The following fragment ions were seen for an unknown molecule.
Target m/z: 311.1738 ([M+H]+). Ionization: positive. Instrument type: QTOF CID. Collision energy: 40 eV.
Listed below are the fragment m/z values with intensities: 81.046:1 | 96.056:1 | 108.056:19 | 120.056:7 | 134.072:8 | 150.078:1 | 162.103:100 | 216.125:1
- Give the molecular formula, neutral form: C15H18N8
- Inferred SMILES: Cn1ncc2c(NCC3CCCN3c3cccnn3)ncnc21
